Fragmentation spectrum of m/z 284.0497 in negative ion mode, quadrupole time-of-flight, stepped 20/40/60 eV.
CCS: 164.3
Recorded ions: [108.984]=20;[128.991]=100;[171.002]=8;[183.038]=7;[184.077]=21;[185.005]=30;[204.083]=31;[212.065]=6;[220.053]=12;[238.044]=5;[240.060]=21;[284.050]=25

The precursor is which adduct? [M-H]-
Q: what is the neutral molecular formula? C13H13ClFNO3
Can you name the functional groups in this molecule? carboxylic acid; amide; benzene ring; aryl fluoride; aryl chloride
Connectivity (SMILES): O=C(O)CN(CC1CC1)C(=O)c1ccc(Cl)c(F)c1
